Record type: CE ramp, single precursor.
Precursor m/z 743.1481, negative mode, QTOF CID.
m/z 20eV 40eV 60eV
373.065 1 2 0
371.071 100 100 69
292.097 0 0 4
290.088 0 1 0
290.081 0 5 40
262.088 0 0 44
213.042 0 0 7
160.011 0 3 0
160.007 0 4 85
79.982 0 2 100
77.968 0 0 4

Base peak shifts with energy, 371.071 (C18H15N2O5S-) first, then 79.982 (H2NO2S-) at the top of the ramp.
1. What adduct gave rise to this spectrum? [2M-H]-
2. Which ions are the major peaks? 371.071 C18H15N2O5S-; 262.088 C17H12NO2-; 160.007 C5H6NO3S-; 79.982 H2NO2S-
3. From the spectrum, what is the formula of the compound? C18H16N2O5S
4. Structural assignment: Cc1oc(C(=O)Nc2ccc(Oc3ccccc3)cc2)cc1S(N)(=O)=O
